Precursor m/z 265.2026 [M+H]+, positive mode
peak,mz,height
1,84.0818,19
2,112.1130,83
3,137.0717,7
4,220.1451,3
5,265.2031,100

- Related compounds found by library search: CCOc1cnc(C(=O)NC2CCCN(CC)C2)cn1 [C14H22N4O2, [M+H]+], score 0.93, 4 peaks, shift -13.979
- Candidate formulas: C14H24N4O (+1.2 ppm), C13H29ClN2O (-5.7 ppm), C13H28O5 (+6.2 ppm), C7H21FN10 (+7.0 ppm); 6 CHNOPSFCl formulas within 10 ppm
- Which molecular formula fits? C14H24N4O
- Major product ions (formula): 220.1451 C12H18N3O+, 137.0717 C7H9N2O+, 112.1130 C7H14N+, 84.0818 C5H10N+
- Which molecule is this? N-(1-ethylpiperidin-3-yl)-5-(propan-2-yl)-1H-pyrazole-3-carboxamide
- Structure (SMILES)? CCN1CCCC(NC(=O)c2cc(C(C)C)[nH]n2)C1
- Which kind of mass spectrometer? Bruker timsTOF Pro 2
- CE: stepped 20/40/60 eV
- CCS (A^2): 170.7
